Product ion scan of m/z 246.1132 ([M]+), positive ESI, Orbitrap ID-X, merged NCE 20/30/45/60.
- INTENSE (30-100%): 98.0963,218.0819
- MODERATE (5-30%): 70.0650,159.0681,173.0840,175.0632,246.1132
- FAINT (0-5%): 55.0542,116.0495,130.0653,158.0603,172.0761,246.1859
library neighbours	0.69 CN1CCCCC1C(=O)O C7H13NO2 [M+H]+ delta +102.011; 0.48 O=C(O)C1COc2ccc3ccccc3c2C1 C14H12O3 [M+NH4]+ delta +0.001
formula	C14H16NO3+
precursor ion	C14H16NO3+
fragments	218.0819 C12H12NO3+; 175.0632 C10H9NO2+; 173.0840 C11H11NO+; 172.0761 C11H10NO+; 159.0681 C10H9NO+; 158.0603 C10H8NO+
class	Amino acids, peptides, and analogues
smiles	CCOC(=O)C[n+]1cccc2cc(OC)ccc21
